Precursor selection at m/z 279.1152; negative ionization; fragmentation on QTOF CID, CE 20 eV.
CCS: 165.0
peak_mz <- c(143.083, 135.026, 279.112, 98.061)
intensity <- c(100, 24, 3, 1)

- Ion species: [M-H]-
- Monoisotopic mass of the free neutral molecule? 280.1223
- Candidate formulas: C14H17FN2O3 (+0.6 ppm), C11H22Cl2N4 (+1.2 ppm), C14H20ClF3 (+6.8 ppm), C12H14F2N6 (-8.3 ppm); 25 CHNOPSFCl formulas within 10 ppm
- Identify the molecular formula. C14H17FN2O3
- Major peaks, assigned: 143.083 C6H11N2O2-, 135.026 C8H4FO-
- Resolved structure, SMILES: NC(=O)C1(O)CCCN(C(=O)Cc2cccc(F)c2)C1
